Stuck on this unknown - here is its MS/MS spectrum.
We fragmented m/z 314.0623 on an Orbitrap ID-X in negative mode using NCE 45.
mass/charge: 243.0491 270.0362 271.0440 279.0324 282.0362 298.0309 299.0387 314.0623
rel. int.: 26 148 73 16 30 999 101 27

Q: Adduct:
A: [M-H]-
Q: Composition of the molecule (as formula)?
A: C17H11F2NO3
Q: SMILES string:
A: COc1ccc(C(=O)c2c[nH]c3cc(F)c(F)cc3c2=O)cc1
Q: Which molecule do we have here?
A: 6,7-difluoro-3-(4-methoxybenzoyl)-1,4-dihydroquinolin-4-one
